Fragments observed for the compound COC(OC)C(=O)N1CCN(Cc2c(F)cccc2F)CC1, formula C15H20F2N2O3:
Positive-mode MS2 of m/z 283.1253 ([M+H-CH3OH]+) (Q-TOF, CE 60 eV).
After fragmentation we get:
| m/z | rel. int. | ion |
|---|---|---|
| 127.0362 | 100 | C7H5F2+ |
| 101.0204 | 14 |  |
| 107.0299 | 9 |  |
| 83.0609 | 5 | C4H7N2+ |
| 77.0387 | 3 | C6H5+ |
CCS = 159.9
